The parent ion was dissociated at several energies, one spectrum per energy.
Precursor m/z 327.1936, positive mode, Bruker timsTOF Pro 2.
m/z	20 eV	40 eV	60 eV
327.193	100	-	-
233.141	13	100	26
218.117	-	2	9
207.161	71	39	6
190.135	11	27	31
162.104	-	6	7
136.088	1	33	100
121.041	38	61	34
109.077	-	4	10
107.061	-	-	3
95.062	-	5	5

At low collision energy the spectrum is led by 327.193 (C17H23N6O+); at high energy, 136.088 (C7H10N3+) takes over.
- The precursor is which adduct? [M+H]+
- Main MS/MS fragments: 233.141 C12H17N4O+; 207.161 C11H19N4+; 190.135 C11H16N3+; 136.088 C7H10N3+; 121.041 C6H5N2O+
- Anyone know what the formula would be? C17H22N6O
- Any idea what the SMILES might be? CCc1cc(N2CCC(NC(=O)Nc3cccnc3)CC2)ncn1
